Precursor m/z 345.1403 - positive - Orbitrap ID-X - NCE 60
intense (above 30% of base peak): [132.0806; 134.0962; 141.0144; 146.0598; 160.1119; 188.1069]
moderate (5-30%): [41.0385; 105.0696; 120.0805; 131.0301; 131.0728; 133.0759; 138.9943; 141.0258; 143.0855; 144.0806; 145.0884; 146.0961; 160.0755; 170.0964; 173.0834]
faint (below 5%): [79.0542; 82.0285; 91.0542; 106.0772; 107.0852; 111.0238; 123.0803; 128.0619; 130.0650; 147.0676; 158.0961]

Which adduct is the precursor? [M+H]+. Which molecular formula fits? C19H18F2N2O2. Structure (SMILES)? Cc1ccc(N2CCC(NC(=O)c3cc(F)cc(F)c3)C2=O)cc1C.
